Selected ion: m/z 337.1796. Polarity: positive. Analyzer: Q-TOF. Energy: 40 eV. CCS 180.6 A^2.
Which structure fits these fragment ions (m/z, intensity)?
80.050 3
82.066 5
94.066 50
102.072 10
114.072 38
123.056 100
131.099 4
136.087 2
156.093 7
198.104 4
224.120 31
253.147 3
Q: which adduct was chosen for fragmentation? [M+NH4]+
Determine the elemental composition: C15H21N5OS
Annotated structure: CCn1ccnc1CN1CCCN(C(=O)c2cscn2)CC1
